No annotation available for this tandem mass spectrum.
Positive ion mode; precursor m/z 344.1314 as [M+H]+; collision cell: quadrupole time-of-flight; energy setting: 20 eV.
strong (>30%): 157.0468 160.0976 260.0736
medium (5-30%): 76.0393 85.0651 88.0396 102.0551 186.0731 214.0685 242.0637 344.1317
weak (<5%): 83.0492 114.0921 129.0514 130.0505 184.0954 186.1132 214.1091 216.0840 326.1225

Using [M+H]+, the arithmetic 344.1314 - 1.0073 gives 343.1241 Da for M.
Accurate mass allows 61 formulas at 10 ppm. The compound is C16H19F2NO5 (+2.9 ppm, 7 rings plus double bonds).
Formulas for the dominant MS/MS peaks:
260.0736 C11H12F2NO4+, loss of C5H8O
242.0637 C11H10F2NO3+, loss of C5H10O2
214.0685 C10H10F2NO2+, loss of C6H10O3
186.0731 C9H10F2NO+, loss of C7H10O4
160.0976 C7H14NO3+, loss of C9H6F2O2
157.0468 C8H7F2O+, loss of C8H13NO4
102.0551 C4H8NO2+, loss of C12H12F2O3
88.0396 C3H6NO2+, loss of C13H14F2O3
85.0651 C5H9O+, loss of C11H11F2NO4
Structure: CC(Oc1ccc(F)c(F)c1)C(=O)N(CC(=O)O)C1CCOCC1 (C16H19F2NO5).
